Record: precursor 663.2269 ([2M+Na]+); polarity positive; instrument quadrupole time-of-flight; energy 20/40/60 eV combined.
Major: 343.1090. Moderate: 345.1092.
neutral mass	320.1195
formula	C16H20N2O3S
rdbe	8
